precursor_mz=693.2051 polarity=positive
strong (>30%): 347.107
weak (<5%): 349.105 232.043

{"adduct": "[2M+H]+", "formula": "C17H18N2O4S", "smiles": "Cc1nc(COc2cccc(C(=O)N3CCCC3C(=O)O)c2)cs1", "instrument": "Bruker timsTOF Pro 2", "collision_energy": "20 eV", "ccs": "256.7"}
